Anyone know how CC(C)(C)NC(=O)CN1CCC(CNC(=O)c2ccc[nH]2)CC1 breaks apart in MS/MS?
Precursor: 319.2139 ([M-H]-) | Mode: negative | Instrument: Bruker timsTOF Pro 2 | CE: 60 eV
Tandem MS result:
66.035 100 C4H4N-
67.032 4 C3H3N2-
91.029 22 C5H3N2-
109.041 22 C5H5N2O-
177.105 5
206.132 3
218.127 3
CCS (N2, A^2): 182.9
